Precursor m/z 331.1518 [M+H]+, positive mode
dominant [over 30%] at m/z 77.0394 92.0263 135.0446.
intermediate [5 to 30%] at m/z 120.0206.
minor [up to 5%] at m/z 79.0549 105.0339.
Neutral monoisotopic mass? 330.1440
Possible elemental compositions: C15H18N6O3 (+1.5 ppm), C14H22N2O7 (+5.5 ppm), C14H25F3O3S (-9.5 ppm), C10H16F2N10O (-9.5 ppm); 54 CHNOPSFCl formulas within 10 ppm
Identify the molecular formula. C15H18N6O3
Are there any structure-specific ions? 135.0446 = methylenedioxybenzyl or methoxybenzoyl; 105.0339 = benzoyl; 77.0394 = phenyl
Propose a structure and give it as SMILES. COc1ccccc1C(=O)N1CCN(C(=O)Cn2cnnn2)CC1
Instrument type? Bruker timsTOF Pro 2
CE: 60 eV
Collision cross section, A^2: 168.7
